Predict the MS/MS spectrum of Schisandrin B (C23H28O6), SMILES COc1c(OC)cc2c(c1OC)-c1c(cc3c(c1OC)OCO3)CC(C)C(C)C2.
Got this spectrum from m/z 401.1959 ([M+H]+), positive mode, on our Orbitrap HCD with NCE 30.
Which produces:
peak_mz,Relative,Ion
233.1169,3,C14H17O3+
234.1247,3,C14H18O3+
242.0930,4,C15H14O3+
258.0883,4,C15H14O4+
270.0883,5,C16H14O4+
271.0962,3,C16H15O4+
273.1119,10,C16H17O4+
299.0909,4,C17H15O5+
300.0989,100,C17H16O5+
301.1069,42,C17H17O5+
315.1228,4,C18H19O5+
316.0931,6,C17H16O6+
331.1172,36,C18H19O6+
339.1581,2,C21H23O4+
340.1665,8,C21H24O4+
354.1436,2,
370.1766,16,C22H26O5+
371.1851,9,C22H27O5+
386.1719,31,C22H26O6+
401.1954,40,C23H29O6+
